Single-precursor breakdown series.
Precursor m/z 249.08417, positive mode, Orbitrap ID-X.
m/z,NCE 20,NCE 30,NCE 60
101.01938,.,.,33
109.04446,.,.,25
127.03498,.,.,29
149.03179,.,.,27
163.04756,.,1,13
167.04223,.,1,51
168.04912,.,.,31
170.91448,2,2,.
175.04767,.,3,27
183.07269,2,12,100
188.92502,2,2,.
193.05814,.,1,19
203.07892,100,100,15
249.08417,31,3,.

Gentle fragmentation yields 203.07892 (C9H10F3N2+) as the main ion, while stronger fragmentation makes 183.07269 (C9H9F2N2+) the main ion.
Adduct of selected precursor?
[M+H]+
What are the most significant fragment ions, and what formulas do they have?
203.07892 C9H10F3N2+, 193.05814 C7H8F3N2O+, 183.07269 C9H9F2N2+, 175.04767 C7H6F3N2+, 168.04912 C8H6F2N2+, 167.04223 C5H6F3N2O+, 163.04756 C6H6F3N2+, 149.03179 C5H4F3N2+
From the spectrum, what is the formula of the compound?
C10H11F3N2O2
Inferred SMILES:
FC(F)(F)c1cc(C2CC2)n(C(C)C(=O)O)n1
